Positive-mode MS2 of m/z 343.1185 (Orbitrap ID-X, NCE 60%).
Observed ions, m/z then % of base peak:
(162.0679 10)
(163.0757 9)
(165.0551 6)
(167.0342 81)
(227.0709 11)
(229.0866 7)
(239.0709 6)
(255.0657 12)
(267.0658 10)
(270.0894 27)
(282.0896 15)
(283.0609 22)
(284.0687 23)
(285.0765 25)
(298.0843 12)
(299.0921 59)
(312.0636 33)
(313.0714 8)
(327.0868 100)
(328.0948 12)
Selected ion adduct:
[M+H]+
Calculated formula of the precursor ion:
C19H19O6+
Formula:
C19H18O6
Hydrogen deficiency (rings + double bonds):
11
How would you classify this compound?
Flavonoids / O-methylated flavonoids
Molecule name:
5,7,3',4'-Tetramethoxyflavone
Q: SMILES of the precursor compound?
COc1cc(OC)c2c(=O)cc(-c3ccc(OC)c(OC)c3)oc2c1
